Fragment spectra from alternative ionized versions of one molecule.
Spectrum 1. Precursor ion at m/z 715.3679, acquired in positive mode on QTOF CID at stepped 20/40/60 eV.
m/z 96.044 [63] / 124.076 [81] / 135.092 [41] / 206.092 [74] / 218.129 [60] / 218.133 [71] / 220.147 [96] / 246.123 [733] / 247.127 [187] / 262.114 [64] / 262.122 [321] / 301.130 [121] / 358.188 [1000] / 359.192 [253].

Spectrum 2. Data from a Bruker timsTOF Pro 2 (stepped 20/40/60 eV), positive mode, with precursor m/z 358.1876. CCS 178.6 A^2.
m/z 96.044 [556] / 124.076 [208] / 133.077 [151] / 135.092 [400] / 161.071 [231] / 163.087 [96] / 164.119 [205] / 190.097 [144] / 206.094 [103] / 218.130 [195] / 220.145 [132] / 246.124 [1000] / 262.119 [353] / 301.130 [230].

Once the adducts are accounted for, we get 357.1803 from 715.3679 as [2M+H]+, 357.1803 from 358.1876 as [M+H]+.
Formula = C18H23N5O3
Fragments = from the [2M+H]+ precursor, 358.188 C18H24N5O3+; 301.130 C15H17N4O3+; 246.123 C13H16N3O2+; 206.092 C10H12N3O2+; 124.076 C7H10NO+
Smiles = Cc1ncc(CNC(=O)C2CC(=O)N(C3CC3)C2c2cnn(C)c2C)o1
